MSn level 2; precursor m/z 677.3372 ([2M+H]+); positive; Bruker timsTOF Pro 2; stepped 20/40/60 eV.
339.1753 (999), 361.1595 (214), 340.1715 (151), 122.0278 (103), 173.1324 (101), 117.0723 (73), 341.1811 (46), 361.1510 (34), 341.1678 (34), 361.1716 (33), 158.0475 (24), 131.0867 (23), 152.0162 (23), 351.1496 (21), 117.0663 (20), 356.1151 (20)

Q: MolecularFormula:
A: C17H26N2O3S
Q: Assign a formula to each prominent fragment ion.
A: 173.1324 C13H17+; 122.0278 C3H8NO2S+
Q: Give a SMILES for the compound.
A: CC(C)C1CC(CNC(=O)CN(C)S(C)(=O)=O)c2ccccc21
